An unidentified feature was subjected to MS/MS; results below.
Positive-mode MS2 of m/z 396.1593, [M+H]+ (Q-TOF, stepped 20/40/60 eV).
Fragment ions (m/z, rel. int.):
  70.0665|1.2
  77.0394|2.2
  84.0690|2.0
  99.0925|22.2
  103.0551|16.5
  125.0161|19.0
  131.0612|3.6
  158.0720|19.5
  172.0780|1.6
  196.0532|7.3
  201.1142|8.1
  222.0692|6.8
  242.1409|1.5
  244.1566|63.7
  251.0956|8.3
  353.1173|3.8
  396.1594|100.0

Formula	C21H22ClN5O
Smiles	O=C(Cc1ccc(Cl)cc1)N1CCN(Cc2ncn(-c3ccccc3)n2)CC1
